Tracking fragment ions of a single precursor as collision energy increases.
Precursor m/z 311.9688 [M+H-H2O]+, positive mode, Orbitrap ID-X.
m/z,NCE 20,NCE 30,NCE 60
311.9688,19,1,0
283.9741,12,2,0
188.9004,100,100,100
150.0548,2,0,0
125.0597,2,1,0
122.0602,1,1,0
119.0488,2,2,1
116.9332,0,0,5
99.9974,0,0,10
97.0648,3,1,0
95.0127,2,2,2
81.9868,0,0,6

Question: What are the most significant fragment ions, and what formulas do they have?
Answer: 283.9741 C11H11BrNOS+, 188.9004 C5H2BrOS+
Question: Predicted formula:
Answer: C12H12BrNO3S
Question: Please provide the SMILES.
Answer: CC(O)(CNC(=O)c1cc(Br)cs1)c1ccco1
